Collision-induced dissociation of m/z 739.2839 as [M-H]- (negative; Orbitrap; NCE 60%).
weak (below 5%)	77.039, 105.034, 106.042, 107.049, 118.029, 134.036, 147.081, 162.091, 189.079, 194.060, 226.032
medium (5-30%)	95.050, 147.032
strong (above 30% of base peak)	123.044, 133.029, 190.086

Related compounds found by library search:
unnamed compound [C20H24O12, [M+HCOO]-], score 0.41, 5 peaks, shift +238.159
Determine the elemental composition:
C37H48N4O8S2
Which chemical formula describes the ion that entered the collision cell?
C37H47N4O8S2-
Which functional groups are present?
carboxylic acid; amide; phenol; aniline nitrogen; sulfonamide; thioether; benzene ring
Tentative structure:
CCCCC1(CCCC)CN(c2ccccc2)c2cc(SC)c(OCC(=O)NC(C(=O)NC(CC)C(=O)O)c3ccc(O)cc3)cc2S(=O)(=O)N1
Identity:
Odevixibat
